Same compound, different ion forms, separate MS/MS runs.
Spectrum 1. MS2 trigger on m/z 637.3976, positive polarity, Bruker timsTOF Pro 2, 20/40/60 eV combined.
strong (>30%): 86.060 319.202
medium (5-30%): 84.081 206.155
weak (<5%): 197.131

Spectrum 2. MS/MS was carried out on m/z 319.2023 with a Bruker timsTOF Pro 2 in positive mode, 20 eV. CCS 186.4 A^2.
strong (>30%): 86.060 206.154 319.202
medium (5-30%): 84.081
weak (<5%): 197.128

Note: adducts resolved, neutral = 318.1952 from 637.3976 as [2M+H]+; 318.1950 from 319.2023 as [M+H]+.
1. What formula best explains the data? C18H26N2O3
2. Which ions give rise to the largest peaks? from the [M+H]+ precursor, 206.154 C13H20NO+, 86.060 C4H8NO+, 84.081 C5H10N+
3. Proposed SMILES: Cc1cccc(C)c1OC1CCN(C(=O)C2COCCN2)CC1
